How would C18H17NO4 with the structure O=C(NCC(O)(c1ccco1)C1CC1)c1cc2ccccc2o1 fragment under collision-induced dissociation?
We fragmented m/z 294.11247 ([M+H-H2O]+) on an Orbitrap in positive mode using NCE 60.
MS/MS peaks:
79.05386   0.033
89.03818   0.341
103.05390   0.023
105.06950   0.059
145.02802   1.000
